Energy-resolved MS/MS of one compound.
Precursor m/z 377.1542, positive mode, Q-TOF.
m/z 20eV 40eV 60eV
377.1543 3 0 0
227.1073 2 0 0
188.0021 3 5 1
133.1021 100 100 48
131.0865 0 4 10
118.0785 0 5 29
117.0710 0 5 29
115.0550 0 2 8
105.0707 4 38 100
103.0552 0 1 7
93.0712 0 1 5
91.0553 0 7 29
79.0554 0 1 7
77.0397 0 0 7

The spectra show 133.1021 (C10H13+) as the strongest signal at low energy, with 105.0707 (C8H9+) taking its place at high energy.
1. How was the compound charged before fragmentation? [M+H]+
2. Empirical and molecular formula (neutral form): C19H24N2O4S
3. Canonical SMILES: CNS(=O)(=O)c1cc(C(=O)N(Cc2ccc(C(C)C)cc2)C2CC2)co1
